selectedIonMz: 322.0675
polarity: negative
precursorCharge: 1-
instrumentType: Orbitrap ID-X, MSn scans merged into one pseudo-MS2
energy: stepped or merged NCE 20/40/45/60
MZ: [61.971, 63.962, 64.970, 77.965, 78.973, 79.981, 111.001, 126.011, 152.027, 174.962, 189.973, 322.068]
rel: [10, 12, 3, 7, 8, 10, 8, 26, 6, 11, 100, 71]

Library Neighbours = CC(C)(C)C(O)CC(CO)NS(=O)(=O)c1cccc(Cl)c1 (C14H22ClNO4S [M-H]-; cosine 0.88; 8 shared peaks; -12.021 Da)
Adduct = [M-H]-
Formula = C16H18ClNO2S
Name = 4-chloro-N-(4-phenylbutan-2-yl)benzenesulfonamide
Smiles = C(C)(CCc1ccccc1)NS(=O)(=O)c1ccc(Cl)cc1
